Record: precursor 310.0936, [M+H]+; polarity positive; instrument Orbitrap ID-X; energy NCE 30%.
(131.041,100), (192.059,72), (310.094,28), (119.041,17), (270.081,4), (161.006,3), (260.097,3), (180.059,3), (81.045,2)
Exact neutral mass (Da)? 309.0860
Which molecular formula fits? C13H13F2N5S
Propose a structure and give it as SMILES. Cc1sc2ncnc(NCc3nccn3C(F)F)c2c1C
